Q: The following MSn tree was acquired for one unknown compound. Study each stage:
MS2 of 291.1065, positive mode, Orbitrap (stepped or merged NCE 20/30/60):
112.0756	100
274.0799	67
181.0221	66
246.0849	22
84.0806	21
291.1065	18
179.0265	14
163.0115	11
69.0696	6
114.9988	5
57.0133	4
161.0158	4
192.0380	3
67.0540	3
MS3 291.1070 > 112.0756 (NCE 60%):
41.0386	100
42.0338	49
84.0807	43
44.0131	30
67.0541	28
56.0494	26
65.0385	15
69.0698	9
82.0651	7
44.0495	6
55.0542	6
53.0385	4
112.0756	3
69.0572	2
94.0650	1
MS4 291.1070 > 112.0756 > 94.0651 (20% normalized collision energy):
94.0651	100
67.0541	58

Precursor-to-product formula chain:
C11H14F3N4O2+ -(C5H4F3N3O)-> C6H10NO+ -(H2O)-> C6H8N+
ADDUCT: [M+H]+
FORMULA: C11H13F3N4O2
SMILES: NC(=O)C1CCCN(C(=O)c2cc(C(F)(F)F)[nH]n2)C1
